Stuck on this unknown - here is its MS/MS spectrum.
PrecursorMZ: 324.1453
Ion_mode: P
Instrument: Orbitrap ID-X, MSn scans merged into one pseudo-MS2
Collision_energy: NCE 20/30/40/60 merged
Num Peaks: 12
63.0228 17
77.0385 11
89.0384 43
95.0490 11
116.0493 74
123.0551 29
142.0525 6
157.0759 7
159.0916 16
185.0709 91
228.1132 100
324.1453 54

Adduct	[M+H]+
Formula	C17H17N5O2
Smiles	Cn1nc(-c2ccccc2)cc1C(=O)NCCn1ncccc1=O
